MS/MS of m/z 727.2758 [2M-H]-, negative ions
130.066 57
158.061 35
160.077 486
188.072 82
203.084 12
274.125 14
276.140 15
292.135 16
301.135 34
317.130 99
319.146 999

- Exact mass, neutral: 364.1423
- Assigned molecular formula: C21H20N2O4
- Give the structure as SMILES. O=C1CCCc2cc(C(=O)N3CCc4ccccc4C3C(=O)O)ccc2N1
- Library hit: 2-(2-oxo-2,3,4,5-tetrahydro-1H-1-benzazepine-7-carbonyl)-1,2,3,4-tetrahydroisoquinoline-1-carboxylic acid
- Which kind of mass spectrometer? Bruker timsTOF Pro 2
- Energy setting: 60 eV
- Collision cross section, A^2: 260.9
